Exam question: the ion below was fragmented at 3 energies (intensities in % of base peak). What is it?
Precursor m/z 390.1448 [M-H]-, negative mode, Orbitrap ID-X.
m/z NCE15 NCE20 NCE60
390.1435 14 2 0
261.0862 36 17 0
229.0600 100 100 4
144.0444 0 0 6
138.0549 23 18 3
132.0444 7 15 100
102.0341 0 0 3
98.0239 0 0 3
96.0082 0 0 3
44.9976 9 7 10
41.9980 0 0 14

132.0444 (C8H6NO-) becomes the base peak at high energy, while 229.0600 (C12H9N2O3-) holds that role at low energy.
fragments	261.0862 C13H13N2O4-, 229.0600 C12H9N2O3-, 132.0444 C8H6NO-, 41.9980 CNO-
formula	C22H21N3O4
class	Organic acids and derivatives > Carboxylic acids and derivatives
smiles	COC(=O)C(Cc1c[nH]c2ccccc12)NC(=O)CN1Cc2ccccc2C1=O
